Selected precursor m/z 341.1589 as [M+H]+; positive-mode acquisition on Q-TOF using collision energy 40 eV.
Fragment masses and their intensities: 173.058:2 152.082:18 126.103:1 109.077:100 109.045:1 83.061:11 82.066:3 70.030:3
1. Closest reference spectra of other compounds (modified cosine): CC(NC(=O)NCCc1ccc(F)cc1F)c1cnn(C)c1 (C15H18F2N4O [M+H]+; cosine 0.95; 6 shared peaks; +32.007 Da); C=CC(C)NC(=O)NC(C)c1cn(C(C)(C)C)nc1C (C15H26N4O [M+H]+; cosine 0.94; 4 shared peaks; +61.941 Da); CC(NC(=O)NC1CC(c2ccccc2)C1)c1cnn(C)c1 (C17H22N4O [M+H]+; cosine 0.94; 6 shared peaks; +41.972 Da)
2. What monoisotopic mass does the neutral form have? 340.1511
3. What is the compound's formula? C16H19F3N4O
4. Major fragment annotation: 152.082 C7H10N3O+; 109.077 C6H9N2+; 83.061 C4H7N2+
5. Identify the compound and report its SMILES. CC(NC(=O)NCC(c1ccccc1)C(F)(F)F)c1cnn(C)c1
